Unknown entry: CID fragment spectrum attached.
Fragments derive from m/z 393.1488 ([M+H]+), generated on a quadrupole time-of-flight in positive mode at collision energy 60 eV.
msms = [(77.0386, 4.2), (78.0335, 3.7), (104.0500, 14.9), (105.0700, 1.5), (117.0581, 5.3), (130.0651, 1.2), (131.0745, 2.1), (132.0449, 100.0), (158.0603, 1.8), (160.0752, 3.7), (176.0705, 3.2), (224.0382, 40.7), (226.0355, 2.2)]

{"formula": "C19H24N2O5S", "smiles": "O=C(O)C1CC2CCCCC2N1C(=O)c1ccc(N2CCCS2(=O)=O)cc1"}
